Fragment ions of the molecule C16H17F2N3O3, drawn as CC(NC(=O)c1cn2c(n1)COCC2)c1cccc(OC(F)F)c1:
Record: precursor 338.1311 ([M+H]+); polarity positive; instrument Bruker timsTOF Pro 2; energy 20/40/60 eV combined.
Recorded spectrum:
151.051 999
168.078 452
171.063 262
121.065 171
107.025 123
103.055 109
169.069 69
77.039 37
131.050 31
338.132 24
91.055 23
Collision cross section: 180.6
